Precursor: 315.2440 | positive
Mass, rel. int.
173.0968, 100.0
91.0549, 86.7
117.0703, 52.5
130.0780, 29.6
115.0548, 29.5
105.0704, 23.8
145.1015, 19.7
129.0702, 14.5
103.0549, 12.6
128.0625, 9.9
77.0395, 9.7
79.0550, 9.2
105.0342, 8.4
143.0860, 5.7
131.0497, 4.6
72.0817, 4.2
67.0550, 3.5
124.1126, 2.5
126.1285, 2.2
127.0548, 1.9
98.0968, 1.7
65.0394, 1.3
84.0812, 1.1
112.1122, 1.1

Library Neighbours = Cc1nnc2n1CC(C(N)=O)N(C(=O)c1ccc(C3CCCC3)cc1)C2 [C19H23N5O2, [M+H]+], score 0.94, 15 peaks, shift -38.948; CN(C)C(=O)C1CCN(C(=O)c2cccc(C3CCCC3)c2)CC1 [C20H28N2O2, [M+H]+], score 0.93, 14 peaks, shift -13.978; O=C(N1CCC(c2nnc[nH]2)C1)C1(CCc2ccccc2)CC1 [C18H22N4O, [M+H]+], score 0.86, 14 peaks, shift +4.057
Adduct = [M+H]+
Candidate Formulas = C20H30N2O (+2.9 ppm), C19H35ClO (-2.9 ppm), C17H34N2OS (-7.8 ppm); 8 CHNOPSFCl formulas within 10 ppm
Formula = C20H30N2O
Precursor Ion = C20H31N2O+
Fragments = 173.0968 C12H13O+; 117.0703 C9H9+; 91.0549 C7H7+
Diagnostic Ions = 91.0549 = benzyl/tropylium; 77.0395 = phenyl
Smiles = CCN1CCCC(CNC(=O)c2ccc(C3CCCC3)cc2)C1
Name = 4-cyclopentyl-N-[(1-ethylpiperidin-3-yl)methyl]benzamide
Instrument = Bruker timsTOF Pro 2
Collision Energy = 60 eV
Ccs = 193.3
